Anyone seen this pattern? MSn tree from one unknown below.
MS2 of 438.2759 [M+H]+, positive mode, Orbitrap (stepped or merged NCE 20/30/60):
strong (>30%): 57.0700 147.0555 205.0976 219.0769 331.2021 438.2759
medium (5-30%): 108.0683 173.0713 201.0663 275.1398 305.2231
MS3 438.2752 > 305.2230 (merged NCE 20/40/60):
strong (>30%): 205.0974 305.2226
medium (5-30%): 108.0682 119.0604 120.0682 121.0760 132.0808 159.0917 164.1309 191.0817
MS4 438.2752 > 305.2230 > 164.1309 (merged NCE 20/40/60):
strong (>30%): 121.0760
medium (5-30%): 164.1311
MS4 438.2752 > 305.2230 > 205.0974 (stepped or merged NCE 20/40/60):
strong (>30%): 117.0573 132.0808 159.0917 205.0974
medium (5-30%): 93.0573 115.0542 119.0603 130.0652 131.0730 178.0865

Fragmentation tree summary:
C26H36N3O3+ -(C8H7NO)-> C18H29N2O2+
formula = C26H35N3O3
smiles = C(C(C)C)N(CC(C)C)c1ccc(C2CC2C(=O)O)cc1NC(=O)Nc1ccc(C)cc1
name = IDO-IN-4
